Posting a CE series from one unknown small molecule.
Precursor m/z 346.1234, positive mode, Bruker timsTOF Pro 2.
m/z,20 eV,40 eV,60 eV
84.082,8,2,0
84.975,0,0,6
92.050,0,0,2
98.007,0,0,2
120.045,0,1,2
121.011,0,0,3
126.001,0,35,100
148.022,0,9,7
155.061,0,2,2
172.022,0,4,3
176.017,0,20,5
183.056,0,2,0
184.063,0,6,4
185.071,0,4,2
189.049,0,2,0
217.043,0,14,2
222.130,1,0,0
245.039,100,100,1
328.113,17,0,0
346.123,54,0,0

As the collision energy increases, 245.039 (C12H9N2O2S+) gives way to 126.001 (C5H4NOS+) as the dominant ion.
- So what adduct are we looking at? [M+H]+
- Can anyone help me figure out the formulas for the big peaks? 328.113 C17H18N3O2S+; 245.039 C12H9N2O2S+; 217.043 C11H9N2OS+; 126.001 C5H4NOS+
- From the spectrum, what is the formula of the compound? C17H19N3O3S
- Structure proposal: Cc1nscc1C(=O)Nc1cccc(C(=O)N2CCCC(O)C2)c1
